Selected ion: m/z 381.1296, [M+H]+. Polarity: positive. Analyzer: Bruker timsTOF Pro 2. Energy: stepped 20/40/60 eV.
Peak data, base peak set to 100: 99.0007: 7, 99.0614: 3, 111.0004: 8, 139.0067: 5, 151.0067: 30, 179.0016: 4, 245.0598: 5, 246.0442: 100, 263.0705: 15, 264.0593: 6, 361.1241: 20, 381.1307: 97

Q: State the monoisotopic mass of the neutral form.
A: 380.1215
Q: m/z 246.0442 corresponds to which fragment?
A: C12H9ClN3O+
Q: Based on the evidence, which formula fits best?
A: C18H19ClF2N4O
Q: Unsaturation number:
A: 10
Q: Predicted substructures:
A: amide, benzene ring, aryl chloride
Q: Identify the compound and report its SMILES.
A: O=C(NC1CCC(F)(F)CC1)c1nc(C2CC2)n(-c2ccccc2Cl)n1
